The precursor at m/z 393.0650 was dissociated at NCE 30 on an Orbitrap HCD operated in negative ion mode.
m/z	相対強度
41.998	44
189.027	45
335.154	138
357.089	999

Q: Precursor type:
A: [M+Cl]-
Q: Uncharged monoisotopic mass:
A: 358.0963
Q: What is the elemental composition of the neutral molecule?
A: C16H17F3N2O2S
Q: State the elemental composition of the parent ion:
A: C16H17ClF3N2O2S-
Q: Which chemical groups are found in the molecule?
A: amide; alcohol; pyridine; thiophene; trifluoromethyl
Q: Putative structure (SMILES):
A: O=C(NCCC(CCO)c1cccs1)c1ccc(C(F)(F)F)nc1
